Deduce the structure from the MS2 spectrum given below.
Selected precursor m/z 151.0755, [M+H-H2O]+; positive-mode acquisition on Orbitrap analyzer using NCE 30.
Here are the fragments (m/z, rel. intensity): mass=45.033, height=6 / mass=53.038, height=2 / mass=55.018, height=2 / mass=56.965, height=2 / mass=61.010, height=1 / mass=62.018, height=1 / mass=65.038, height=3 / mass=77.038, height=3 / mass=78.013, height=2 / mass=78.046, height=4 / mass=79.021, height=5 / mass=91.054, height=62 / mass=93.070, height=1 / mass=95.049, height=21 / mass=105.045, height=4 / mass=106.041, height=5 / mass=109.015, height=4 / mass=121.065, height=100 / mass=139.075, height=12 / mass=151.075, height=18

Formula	C9H12O3
Class	Methoxybenzenes
Name	2,4-Dimethoxybenzyl alcohol
Smiles	COc1ccc(CO)c(OC)c1
